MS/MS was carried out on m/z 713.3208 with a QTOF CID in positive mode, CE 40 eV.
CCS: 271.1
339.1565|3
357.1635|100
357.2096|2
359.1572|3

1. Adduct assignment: [2M+H]+
2. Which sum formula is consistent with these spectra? C20H24N2O2S
